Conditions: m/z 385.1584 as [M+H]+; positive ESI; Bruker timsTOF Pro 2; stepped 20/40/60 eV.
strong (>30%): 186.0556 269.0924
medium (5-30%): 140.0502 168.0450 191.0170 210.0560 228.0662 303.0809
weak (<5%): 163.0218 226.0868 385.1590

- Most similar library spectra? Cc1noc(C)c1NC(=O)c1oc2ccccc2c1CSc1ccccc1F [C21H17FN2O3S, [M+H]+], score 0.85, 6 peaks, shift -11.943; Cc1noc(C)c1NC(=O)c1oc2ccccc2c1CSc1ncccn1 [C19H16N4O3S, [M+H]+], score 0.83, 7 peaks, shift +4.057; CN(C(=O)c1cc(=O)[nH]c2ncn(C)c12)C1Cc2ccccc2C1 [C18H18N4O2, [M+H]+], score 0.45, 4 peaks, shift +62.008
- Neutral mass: 384.1508
- Which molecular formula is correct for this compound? C21H24N2O3S
- Peak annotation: 303.0809 C15H15N2O3S+, 269.0924 C15H13N2O3+, 191.0170 C10H7O2S+
- Tentative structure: c1cccc2c(CSC3CCCCC3)c(C(=O)Nc3c(C)noc3C)oc12
- Name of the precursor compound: 3-[(cyclohexylsulfanyl)methyl]-N-(3,5-dimethyl-1,2-oxazol-4-yl)-1-benzofuran-2-carboxamide
